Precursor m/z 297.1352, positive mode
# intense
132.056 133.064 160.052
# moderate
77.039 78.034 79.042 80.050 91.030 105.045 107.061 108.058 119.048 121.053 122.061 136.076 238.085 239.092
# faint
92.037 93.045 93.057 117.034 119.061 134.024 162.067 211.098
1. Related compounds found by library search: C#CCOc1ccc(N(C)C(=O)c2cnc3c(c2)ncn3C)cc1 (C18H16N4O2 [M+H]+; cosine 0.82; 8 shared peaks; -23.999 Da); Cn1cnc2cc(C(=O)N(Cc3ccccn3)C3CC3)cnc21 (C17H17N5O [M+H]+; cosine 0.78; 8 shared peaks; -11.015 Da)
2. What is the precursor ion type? [M+H]+
3. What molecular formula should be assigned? C16H16N4O2
4. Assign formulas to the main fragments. 160.052 C8H6N3O+; 136.076 C8H10NO+; 132.056 C7H6N3+
5. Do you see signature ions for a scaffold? 77.039 = phenyl
6. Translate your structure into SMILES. COc1ccc(N(C)C(=O)c2cnc3c(cnn3C)c2)cc1
7. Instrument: Bruker timsTOF Pro 2
8. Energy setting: 60 eV
9. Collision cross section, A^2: 169.9
